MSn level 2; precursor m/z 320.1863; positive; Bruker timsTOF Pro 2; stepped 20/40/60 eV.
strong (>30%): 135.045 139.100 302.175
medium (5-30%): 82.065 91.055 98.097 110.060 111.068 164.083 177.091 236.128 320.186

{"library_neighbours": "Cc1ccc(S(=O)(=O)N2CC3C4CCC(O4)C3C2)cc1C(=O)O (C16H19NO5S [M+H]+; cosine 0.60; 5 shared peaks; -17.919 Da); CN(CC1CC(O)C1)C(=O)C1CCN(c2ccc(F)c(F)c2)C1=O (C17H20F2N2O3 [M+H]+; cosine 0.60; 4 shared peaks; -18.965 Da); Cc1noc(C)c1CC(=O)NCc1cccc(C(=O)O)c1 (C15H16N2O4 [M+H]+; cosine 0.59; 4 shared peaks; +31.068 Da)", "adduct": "[M+H]+", "candidate_formulas": "C18H25NO4 (+2.1 ppm), C16H22FN5O (-5.7 ppm), C13H25F4NO3 (+6.2 ppm); 20 CHNOPSFCl formulas within 10 ppm", "formula": "C18H25NO4", "groups": "amide; alcohol; benzene ring", "smiles": "CN(CC1(CO)CC1)C(=O)COc1cccc2c1OC(C)(C)C2"}
